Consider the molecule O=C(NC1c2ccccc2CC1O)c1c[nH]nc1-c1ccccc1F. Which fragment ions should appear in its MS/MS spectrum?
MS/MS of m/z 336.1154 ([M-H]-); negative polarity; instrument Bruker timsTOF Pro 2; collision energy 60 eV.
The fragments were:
161.052 100
141.046 37
186.046 23
114.036 17
184.051 14
90.035 6
133.045 5
183.042 5
112.032 3
118.030 3
166.040 3
168.057 2
CCS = 191.9
